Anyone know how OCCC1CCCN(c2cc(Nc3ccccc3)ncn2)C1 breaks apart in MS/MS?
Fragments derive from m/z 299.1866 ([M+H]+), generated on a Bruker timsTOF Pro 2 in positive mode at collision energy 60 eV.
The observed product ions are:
# STRONG [30-100%]
143.061 [C9H7N2+] / 171.080 / 199.099 [C11H11N4+]
# MEDIUM [5-30%]
77.039 [C6H5+] / 93.058 [C6H7N+] / 116.050 / 118.066 / 119.062 [C7H7N2+] / 145.076 [C9H9N2+] / 169.077 [C11H9N2+] / 170.073 [C10H8N3+] / 185.087 / 198.103 [C12H12N3+] / 213.113 [C12H13N4+] / 225.114 [C13H13N4+] / 253.145 [C15H17N4+]
